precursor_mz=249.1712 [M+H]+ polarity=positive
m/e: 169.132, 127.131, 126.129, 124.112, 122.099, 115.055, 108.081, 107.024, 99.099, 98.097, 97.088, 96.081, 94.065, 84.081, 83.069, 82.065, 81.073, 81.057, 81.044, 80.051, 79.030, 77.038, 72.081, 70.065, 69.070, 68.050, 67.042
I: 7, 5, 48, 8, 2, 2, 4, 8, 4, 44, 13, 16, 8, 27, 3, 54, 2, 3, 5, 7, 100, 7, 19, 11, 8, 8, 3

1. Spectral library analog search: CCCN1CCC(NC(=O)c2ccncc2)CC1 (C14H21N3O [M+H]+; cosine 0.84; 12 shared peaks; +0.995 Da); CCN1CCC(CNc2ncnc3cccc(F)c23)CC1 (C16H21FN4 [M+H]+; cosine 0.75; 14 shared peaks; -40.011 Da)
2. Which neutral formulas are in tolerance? C13H20N4O (+0.9 ppm), C10H21FN4O2 (-3.7 ppm), C11H25N2O2P (-5.8 ppm); 6 CHNOPSFCl formulas within 10 ppm
3. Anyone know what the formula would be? C13H20N4O
4. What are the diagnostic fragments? 84.081 = tetrahydropyridinium (piperidine type)
5. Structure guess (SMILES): CCN1CCC(CNC(=O)c2cnccn2)CC1
6. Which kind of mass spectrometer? Bruker timsTOF Pro 2
7. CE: 60 eV
8. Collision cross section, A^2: 155.4
